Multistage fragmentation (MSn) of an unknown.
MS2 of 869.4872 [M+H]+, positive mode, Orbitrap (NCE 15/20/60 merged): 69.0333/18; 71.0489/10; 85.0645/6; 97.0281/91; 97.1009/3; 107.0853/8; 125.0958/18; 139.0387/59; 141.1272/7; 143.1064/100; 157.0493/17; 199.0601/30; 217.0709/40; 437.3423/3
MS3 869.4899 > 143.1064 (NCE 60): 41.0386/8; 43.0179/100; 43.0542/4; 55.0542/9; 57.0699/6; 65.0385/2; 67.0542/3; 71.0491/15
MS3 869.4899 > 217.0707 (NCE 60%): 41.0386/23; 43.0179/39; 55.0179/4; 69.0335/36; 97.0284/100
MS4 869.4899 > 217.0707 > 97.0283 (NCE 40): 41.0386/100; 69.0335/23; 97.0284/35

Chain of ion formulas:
C45H73O16+ -(C37H58O14)-> C8H15O2+
C45H73O16+ -(C36H60O10)-> C9H13O6+ -(C4H8O4)-> C5H5O2+
1. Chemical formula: C45H72O16
2. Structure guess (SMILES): CC(=O)OC1COC(OC2CCC34CC35CCC3(C)C(C6(C)CCC(C(C)(C)O)O6)C(O)CC3(C)C5CC(OC3OC(CO)C(O)C(O)C3O)C4C2(C)C)C(OC(C)=O)C1O
3. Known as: Isoastragaloside I
4. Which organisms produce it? Astragalus mongholicus, Astragalus membranaceus, Astragalus spinosus
